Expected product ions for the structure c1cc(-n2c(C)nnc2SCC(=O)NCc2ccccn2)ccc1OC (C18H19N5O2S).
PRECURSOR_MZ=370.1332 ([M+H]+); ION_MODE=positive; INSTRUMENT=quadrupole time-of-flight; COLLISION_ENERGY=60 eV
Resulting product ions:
107.061,1.00 C6H7N2+
92.050,0.42 C6H6N+
149.071,0.31 C8H9N2O+
150.001,0.29
165.025,0.26 C6H5N4S+
80.050,0.18 C5H6N+
166.031,0.16 C8H8NOS+
69.045,0.16
